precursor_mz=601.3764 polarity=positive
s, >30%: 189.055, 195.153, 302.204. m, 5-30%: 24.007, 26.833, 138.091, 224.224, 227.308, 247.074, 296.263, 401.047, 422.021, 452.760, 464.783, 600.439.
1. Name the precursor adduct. [2M+H]+
2. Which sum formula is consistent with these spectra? C18H24N2O2
3. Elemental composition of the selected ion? C36H49N4O4+
4. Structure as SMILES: O=C(NCc1ccc(O)cc1)N1CCCC2(CC=CCC2)C1
5. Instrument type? Bruker timsTOF Pro 2
6. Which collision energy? 60 eV
7. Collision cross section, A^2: 240.2
